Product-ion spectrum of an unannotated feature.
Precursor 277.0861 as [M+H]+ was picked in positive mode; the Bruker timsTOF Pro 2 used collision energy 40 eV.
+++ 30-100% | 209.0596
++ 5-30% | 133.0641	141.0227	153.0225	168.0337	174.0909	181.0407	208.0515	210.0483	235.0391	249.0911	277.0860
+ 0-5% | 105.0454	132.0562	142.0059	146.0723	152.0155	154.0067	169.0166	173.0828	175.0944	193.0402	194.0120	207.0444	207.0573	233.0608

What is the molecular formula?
C13H13ClN4O
Substance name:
N-[3-chloro-4-(5-methyl-1H-1,2,4-triazol-3-yl)phenyl]cyclopropanecarboxamide
Structure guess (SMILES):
[nH]1nc(-c2ccc(NC(=O)C3CC3)cc2Cl)nc1C
